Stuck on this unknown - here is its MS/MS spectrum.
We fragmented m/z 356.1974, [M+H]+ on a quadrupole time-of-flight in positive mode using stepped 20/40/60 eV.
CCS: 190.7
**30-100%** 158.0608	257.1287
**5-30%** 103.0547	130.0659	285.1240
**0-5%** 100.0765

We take [M+H]+, so the intact neutral weighs 356.1974 - 1.0073 = 355.1901 Da.
Entry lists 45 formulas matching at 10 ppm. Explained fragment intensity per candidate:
C20H25N3O3 +1.5 ppm, 100%
C14H26N7O2P +4.4 ppm, 100%
C13H22FN9O2 +5.8 ppm, 100%
C18H24F3N3O +8.4 ppm, 100%
C16H21N9O +9.1 ppm, 100%
On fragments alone C20H25N3O3 and C16H21N9O are a draw. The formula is C20H25N3O3 (+1.5 ppm, RDBE 10).
Observed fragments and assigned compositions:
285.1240 C16H17N2O3+, loss of pyrrolidine (C4H9N)
257.1287 C15H17N2O2+, loss of C5H9NO
158.0608 C10H8NO+, loss of C10H18N2O2
130.0659 C9H8N+, loss of C11H18N2O3
Matched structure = 2-[(2S,4S)-4-methoxy-2-(pyrrolidine-1-carbonyl)pyrrolidine-1-carbonyl]-6-methyl-1H-indole, C20H25N3O3, COC1CC(C(=O)N2CCCC2)N(C(=O)c2cc3ccc(C)cc3[nH]2)C1
